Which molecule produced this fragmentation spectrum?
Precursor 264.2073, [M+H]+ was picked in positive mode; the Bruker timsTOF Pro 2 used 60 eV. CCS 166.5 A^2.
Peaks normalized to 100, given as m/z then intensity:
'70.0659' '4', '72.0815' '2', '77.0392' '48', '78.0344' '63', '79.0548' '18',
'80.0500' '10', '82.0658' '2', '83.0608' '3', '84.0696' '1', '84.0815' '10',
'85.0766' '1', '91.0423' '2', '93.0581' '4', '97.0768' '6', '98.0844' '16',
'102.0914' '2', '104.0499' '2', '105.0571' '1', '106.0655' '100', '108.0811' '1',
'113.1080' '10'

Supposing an [M+H]+ ion, M works out to 264.2073 - 1.0073 = 263.2000 Da.
Even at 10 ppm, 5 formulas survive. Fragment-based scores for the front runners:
C15H25N3O +1.0 ppm, 100%
C12H26FN3O2 -3.4 ppm, 53%
C8H22FN9 +6.9 ppm, 21%
Fragment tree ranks C15H25N3O first (+1.0 ppm, RDBE 5).
Sub-formulas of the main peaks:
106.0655 C7H8N+, loss of C8H18N2O
98.0844 C5H10N2+, loss of C10H16NO
79.0548 C6H7+, loss of C9H19N3O
78.0344 C5H4N+, loss of C10H22N2O
77.0392 C6H5+, loss of C9H21N3O
Annotation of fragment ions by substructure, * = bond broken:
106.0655 *C(C)c1cccnc1
98.0844 *N1CCN(*)C(C)C1
78.0344 *c1cccnc1
Taken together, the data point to CC(O)CN1CCN(C(C)c2cccnc2)CC1C (C15H25N3O).
